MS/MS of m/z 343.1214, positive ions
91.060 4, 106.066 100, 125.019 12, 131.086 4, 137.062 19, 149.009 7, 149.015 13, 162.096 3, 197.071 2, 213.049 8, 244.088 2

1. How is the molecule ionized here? [M+H-CH3OH]+
2. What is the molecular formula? C20H23ClN2O3
3. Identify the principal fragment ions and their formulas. 149.015 C9H6Cl+, 106.066 C7H8N+
4. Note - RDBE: 10
5. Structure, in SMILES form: O(C)C(CNC(=O)C(NC(=O)CC)c1ccccc1)c1ccc(Cl)cc1
6. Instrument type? Bruker timsTOF Pro 2
7. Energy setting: 40 eV
8. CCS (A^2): 189.4
